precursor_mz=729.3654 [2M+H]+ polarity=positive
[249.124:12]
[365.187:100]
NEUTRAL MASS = 364.1787
FORMULA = C22H24N2O3
PRECURSOR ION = C44H49N4O6+
FRAGMENTS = 365.187 C22H25N2O3+; 249.124 C13H17N2O3+
SMILES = C1(N(C)C(=O)c2cccc(NC(=O)C3CCCO3)c2)CCc2ccccc21
INSTRUMENT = Bruker timsTOF Pro 2
COLLISION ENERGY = 20 eV
CCS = 275.4
